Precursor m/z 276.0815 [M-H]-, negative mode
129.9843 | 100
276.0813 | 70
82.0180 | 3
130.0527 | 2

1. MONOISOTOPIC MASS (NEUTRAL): 277.0885
2. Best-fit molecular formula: C13H15N3O2S
3. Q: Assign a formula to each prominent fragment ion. 129.9843 C3H2N2O2S-
4. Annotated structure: CC1Cc2ccccc2N(S(=O)(=O)c2cn[nH]c2)C1
5. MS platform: Bruker timsTOF Pro 2
6. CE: 20 eV
7. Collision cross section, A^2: 158.8
